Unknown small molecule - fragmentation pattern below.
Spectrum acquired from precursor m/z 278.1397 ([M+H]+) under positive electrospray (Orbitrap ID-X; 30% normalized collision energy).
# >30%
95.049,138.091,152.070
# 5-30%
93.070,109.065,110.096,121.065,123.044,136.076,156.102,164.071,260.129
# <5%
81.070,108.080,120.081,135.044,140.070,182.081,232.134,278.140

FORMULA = C15H19NO4
SMILES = O=C(O)C1CC12CCN(C(=O)Cc1ccc(C)o1)CC2
